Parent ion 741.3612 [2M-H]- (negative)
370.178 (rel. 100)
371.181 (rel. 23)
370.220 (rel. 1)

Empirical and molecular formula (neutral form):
C20H25N3O4
What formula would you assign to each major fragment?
370.178 C20H24N3O4-
Instrument:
Bruker timsTOF Pro 2
Energy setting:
20 eV
CCS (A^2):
270.5
